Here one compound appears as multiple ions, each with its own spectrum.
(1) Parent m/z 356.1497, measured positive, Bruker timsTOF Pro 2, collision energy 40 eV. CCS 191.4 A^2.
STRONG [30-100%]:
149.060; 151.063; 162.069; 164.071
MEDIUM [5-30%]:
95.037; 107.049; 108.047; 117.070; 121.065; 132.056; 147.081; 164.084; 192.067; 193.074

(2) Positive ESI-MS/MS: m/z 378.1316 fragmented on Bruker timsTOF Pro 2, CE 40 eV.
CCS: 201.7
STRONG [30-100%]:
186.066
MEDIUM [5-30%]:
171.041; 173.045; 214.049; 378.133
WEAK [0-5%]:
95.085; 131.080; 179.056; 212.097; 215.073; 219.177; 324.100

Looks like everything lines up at 355.1424 from 356.1497 as [M+H]+, 355.1424 from 378.1316 as [M+Na]+ neutral.
- Top-ranked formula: C20H21NO5
- Exercise: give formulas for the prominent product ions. from the [M+H]+ precursor, 192.067 C10H10NO3+, 164.071 C9H10NO2+, 162.069 C10H10O2+, 151.063 C8H9NO2+, 149.060 C9H9O2+
- What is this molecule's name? N-(2,3-dihydro-1,4-benzodioxin-6-yl)-2-[2-methoxy-4-(prop-1-en-1-yl)phenoxy]acetamide
- Canonical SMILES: CC=Cc1ccc(OCC(=O)Nc2ccc3c(c2)OCCO3)c(OC)c1
